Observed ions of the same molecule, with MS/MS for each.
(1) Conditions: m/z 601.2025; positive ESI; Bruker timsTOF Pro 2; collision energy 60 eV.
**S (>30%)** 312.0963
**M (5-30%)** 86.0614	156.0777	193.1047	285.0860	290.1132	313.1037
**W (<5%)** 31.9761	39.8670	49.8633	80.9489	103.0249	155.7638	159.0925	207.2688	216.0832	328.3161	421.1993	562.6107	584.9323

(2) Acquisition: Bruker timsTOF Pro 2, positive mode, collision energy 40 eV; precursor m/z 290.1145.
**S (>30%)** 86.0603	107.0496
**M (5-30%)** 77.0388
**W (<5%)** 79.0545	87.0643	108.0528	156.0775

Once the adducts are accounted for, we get 289.1066 from 601.2025 as [2M+Na]+; 289.1072 from 290.1145 as [M+H]+.
Question: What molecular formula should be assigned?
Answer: C14H15N3O4
Question: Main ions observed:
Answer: from the [M+H]+ precursor, 107.0496 C7H7O+, 86.0603 C4H8NO+, 79.0545 C6H7+, 77.0388 C6H5+
Question: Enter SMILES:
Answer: O=C(Cc1cccc(O)c1)N1CCOCC1c1ncon1
